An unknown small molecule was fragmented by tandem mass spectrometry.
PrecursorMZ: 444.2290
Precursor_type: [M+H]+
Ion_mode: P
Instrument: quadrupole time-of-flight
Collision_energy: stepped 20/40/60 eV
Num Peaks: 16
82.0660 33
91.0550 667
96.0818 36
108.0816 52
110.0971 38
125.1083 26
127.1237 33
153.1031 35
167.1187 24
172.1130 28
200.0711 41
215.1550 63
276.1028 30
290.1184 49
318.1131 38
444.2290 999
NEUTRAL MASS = 443.2209
FRAGMENTS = 318.1131 C20H16NO3+; 215.1550 C14H19N2+; 200.0711 C12H10NO2+; 108.0816 C7H10N+; 91.0550 C7H7+
DIAGNOSTIC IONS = 91.0550 = benzyl/tropylium
FORMULA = C27H29N3O3
RDBE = 15
SMILES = O=C(COc1ccc(Oc2ccccn2)cc1)N1CCC2(CCN(Cc3ccccc3)C2)C1
